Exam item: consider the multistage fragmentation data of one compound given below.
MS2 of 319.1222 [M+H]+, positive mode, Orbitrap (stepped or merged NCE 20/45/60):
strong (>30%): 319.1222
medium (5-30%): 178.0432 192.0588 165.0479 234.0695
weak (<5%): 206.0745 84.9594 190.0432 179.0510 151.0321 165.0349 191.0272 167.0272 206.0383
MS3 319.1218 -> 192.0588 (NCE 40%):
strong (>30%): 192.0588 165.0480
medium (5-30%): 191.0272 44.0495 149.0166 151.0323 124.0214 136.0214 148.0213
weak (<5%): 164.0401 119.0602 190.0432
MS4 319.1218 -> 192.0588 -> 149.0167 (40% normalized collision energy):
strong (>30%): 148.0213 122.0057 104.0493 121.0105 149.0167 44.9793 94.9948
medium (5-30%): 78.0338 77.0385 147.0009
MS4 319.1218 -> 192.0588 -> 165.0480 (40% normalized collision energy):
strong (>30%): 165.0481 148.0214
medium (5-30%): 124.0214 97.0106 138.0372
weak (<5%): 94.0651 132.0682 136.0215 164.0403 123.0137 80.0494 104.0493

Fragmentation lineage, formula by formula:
C15H19N4O2S+ -(C6H9NO2)-> C9H10N3S+ -(C2H5N)-> C7H5N2S+
C15H19N4O2S+ -(C6H9NO2)-> C9H10N3S+ -(CHN)-> C8H9N2S+
{"formula": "C15H18N4O2S", "smiles": "C1(C(=O)NC2CC2)CN(c2ncnc3c(C)csc23)CCO1"}
